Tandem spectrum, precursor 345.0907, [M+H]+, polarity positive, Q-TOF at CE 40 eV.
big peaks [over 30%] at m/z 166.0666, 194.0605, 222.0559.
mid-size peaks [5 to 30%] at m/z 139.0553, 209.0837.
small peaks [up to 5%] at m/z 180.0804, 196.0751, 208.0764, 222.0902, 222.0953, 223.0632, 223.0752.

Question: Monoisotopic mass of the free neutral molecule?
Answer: 344.0831
Question: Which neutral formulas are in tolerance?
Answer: C17H16N2O4S (+1.0 ppm), C10H13F5N6S (-2.4 ppm), C15H19ClFN2O2P (-6.5 ppm), C13H9F5N6 (+7.4 ppm), C12H20ClF2N2O3P (-9.9 ppm); 102 CHNOPSFCl formulas within 10 ppm
Question: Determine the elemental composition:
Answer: C17H16N2O4S
Question: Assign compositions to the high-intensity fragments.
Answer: 222.0559 C14H8NO2+, 194.0605 C13H8NO+, 166.0666 C12H8N+
Question: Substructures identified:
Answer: amide; sulfone; benzene ring
Question: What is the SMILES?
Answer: CS(=O)(=O)CCNC(=O)c1ccc2noc(-c3ccccc3)c2c1
